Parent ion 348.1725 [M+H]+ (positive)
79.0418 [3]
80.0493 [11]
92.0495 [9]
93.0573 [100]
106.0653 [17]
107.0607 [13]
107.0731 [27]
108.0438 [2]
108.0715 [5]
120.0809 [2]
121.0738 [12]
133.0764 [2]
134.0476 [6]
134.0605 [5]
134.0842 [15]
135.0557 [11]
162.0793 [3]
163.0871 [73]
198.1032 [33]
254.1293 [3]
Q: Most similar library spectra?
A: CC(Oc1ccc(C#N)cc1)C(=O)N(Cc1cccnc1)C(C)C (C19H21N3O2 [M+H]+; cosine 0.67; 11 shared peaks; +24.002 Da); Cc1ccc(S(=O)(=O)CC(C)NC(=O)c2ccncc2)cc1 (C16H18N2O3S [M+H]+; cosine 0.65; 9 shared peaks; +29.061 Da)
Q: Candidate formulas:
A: C15H23F2N3O4 (-1.3 ppm), C18H25N3O2S (-4.4 ppm), C21H21N3O2 (+5.3 ppm); 52 CHNOPSFCl formulas within 10 ppm
Q: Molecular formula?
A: C21H21N3O2
Q: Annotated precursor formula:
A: C21H22N3O2+
Q: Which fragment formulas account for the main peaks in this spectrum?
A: 198.1032 C12H12N3+, 163.0871 C9H11N2O+, 135.0557 C7H7N2O+, 134.0842 C8H10N2+, 107.0607 C6H7N2+, 106.0653 C7H8N+, 93.0573 C6H7N+, 80.0493 C5H6N+
Q: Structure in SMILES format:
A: c1ccncc1CN(Cc1ccncc1)C(=O)C(C)Oc1ccccc1
Q: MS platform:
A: Bruker timsTOF Pro 2
Q: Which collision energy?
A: 40 eV
Q: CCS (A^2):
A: 181.0
